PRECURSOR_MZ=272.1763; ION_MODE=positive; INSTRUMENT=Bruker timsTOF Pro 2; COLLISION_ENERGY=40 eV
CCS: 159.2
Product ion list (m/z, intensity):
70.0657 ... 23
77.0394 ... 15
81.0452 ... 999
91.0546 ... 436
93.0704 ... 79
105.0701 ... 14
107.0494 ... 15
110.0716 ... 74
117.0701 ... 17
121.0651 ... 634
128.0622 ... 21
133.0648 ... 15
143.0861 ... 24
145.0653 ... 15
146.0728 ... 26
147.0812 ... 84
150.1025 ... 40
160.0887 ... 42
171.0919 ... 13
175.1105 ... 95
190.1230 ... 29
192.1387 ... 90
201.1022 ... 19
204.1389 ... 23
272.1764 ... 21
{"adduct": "[M+H]+", "formula": "C16H21N3O", "smiles": "COc1ccccc1CC1CCCN1Cc1ccn[nH]1"}
